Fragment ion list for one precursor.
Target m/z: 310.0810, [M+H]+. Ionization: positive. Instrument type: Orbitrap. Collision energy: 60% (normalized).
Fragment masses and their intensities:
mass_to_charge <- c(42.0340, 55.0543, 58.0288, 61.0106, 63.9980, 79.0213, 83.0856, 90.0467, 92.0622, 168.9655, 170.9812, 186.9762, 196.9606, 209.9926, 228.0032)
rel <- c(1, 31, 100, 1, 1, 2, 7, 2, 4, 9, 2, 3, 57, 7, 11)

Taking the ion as [M+H]+, the neutral mass is 310.0810 - 1.0073 = 309.0737 Da.
Allowing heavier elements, C15H20BrNO fits at +2.9 ppm (RDBE 6).
Identify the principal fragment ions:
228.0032 C9H11BrNO+, loss of C6H10
196.9606 C8H6BrO+, loss of C7H15N
168.9655 C7H6Br+, loss of C8H15NO
58.0288 C2H4NO+, loss of C13H17Br
55.0543 C4H7+, loss of C11H14BrNO
Output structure Cc1ccc(C(=O)N(C)C2CCCCC2)cc1Br, formula C15H20BrNO.
